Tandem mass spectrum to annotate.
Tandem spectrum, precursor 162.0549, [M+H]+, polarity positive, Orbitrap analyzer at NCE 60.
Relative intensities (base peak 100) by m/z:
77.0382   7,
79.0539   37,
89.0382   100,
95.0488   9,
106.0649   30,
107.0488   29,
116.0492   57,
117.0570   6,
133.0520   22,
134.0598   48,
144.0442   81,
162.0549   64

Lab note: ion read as [M+H]+, so M = 162.0549 - 1.0073 = 161.0476 Da.
A 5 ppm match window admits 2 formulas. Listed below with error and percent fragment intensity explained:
C9H7NO2 -0.3 ppm, 100%
C4H8ClN5 +5.0 ppm, 0%
m/z 144.0442: C9H6NO+ (C9H7NO2); unassigned (C4H8ClN5).
Fragment-based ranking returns C9H7NO2; error = -0.3 ppm, RDBE = 7.
Reading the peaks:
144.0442 C9H6NO+, loss of water (H2O)
134.0598 C8H8NO+, loss of carbon monoxide (CO)
133.0520 C8H7NO+, loss of CHO
117.0570 C8H7N+, loss of CHO2
116.0492 C8H6N+, loss of CH2O2
77.0382 C6H5+, loss of C3H3NO2; phenyl
Identified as Jineol (C9H7NO2); SMILES: Oc1cnc2c(O)cccc2c1
What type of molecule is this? Organoheterocyclic compounds / Quinolines and derivatives
From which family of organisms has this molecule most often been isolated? Scolopendridae
